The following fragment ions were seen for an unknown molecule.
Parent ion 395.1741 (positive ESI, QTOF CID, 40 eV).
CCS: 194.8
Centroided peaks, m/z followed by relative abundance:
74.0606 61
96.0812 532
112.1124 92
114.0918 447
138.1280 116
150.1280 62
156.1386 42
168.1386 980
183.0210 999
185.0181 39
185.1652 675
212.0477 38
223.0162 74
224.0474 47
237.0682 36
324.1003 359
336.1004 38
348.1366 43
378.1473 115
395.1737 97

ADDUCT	[M+H]+
FORMULA	C20H27ClN2O4
SMILES	NC1CCOC(C2CCN(C(=O)Cc3cc(Cl)c4c(c3)OCCO4)CC2)C1
NAME	1-[4-(4-aminooxan-2-yl)piperidin-1-yl]-2-(8-chloro-2,3-dihydro-1,4-benzodioxin-6-yl)ethan-1-one
